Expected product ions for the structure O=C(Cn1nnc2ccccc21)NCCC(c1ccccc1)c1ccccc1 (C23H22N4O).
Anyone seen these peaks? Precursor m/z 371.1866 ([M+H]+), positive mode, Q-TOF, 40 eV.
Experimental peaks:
mz_array: [91.0550, 106.0658, 115.0549, 117.0704, 165.0705, 166.0780, 167.0858, 178.0779, 179.0861, 181.1011, 193.1010]
intensity_array: [87, 33, 31, 100, 15, 20, 57, 19, 60, 34, 33]
assignment: ["C7H7+", null, "C9H7+", "C9H9+", "C13H9+", "C13H10+", "C13H11+", null, "C14H11+", "C14H13+", "C15H13+"]
Ion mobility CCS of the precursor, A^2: 196.3
